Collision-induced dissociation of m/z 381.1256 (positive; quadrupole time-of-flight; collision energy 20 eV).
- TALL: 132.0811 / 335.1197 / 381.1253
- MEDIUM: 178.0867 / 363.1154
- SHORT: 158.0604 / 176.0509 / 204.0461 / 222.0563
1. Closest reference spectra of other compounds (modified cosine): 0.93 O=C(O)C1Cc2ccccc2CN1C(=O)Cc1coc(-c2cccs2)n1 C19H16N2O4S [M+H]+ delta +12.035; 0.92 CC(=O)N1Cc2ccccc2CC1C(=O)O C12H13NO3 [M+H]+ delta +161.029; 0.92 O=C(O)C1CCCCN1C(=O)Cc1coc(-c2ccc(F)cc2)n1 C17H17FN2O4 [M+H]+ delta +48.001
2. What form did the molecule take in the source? [M+H]+
3. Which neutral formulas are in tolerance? C21H17FN2O4 (+2.9 ppm), C14H20N8OS2 (-4.8 ppm), C11H19Cl2FN10 (+7.4 ppm), C19H17FN6S (-9.5 ppm), C11H27Cl2N4O4P (+9.5 ppm); 149 CHNOPSFCl formulas within 10 ppm
4. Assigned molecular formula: C21H17FN2O4
5. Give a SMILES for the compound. O=C(O)C1Cc2ccccc2CN1C(=O)Cc1coc(-c2ccc(F)cc2)n1
